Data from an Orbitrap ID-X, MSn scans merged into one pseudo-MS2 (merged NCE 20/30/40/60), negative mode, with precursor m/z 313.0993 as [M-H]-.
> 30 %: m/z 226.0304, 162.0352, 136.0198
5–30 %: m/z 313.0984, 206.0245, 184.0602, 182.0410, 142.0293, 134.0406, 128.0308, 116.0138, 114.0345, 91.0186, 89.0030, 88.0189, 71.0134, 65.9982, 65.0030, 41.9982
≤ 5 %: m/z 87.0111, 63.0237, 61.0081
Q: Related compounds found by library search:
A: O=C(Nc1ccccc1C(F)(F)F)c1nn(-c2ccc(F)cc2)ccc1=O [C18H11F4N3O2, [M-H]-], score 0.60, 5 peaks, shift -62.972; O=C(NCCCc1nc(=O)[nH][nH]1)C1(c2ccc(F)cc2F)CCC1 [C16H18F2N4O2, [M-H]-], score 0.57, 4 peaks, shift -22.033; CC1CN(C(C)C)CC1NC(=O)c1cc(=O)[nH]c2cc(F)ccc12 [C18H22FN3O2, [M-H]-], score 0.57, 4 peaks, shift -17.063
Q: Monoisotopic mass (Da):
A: 314.1078
Q: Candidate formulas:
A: C10H23N2O5PS (+0.1 ppm), C9H17ClF2N6O2 (-1.2 ppm), C11H16FN6O2P (+3.0 ppm), C20H14N2O2 (+3.3 ppm), C14H16F2N2O4 (-3.9 ppm); 27 CHNOPSFCl formulas within 5 ppm
Q: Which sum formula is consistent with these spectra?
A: C14H16F2N2O4
Q: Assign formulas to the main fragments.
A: 184.0602 C8H10NO4-, 134.0406 C8H5FN-, 116.0138 C7H2NO-, 71.0134 C3H3O2-, 41.9982 CNO-
Q: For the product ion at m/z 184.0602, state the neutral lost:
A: C6H5F2N
Q: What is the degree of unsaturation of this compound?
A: 7
Q: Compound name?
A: 4-((2,4-difluorophenyl)amino)-2-morpholino-4-oxobutanoic acid
Q: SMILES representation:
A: O=C(CC(C(=O)O)N1CCOCC1)Nc1ccc(F)cc1F
